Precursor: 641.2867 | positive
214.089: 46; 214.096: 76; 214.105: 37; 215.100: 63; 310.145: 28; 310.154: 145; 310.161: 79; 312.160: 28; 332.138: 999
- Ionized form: [2M+Na]+
- Chemical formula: C18H19N3O2
- Deduced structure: CCc1ccc(C2CCCN2C(=O)c2n[nH]c3ccccc23)o1
- Annotated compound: 3-[2-(5-ethylfuran-2-yl)pyrrolidine-1-carbonyl]-1H-indazole
- Which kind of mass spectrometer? Bruker timsTOF Pro 2
- Collision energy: 20 eV
- CCS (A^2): 288.8
